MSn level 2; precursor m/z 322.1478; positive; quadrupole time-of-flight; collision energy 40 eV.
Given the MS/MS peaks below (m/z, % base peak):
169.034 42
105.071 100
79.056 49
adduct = [M+H-H2O]+
formula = C17H25NO4S
precursor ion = C17H24NO3S+
rdbe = 6
smiles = Cc1ccc(S(=O)(=O)N2CCOCC2C2CCCC2O)c(C)c1
name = 2-[4-(2,4-dimethylbenzenesulfonyl)morpholin-3-yl]cyclopentan-1-ol
